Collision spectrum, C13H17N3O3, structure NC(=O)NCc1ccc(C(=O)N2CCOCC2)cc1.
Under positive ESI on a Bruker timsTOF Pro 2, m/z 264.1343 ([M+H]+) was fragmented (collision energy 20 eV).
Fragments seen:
160.0399|304 C9H6NO2+, 176.1079|26 C11H14NO+, 177.0664|1000 C9H9N2O2+, 204.1023|326 C12H14NO2+,
247.1080|392 C13H15N2O3+, 264.1352|357 C13H18N3O3+
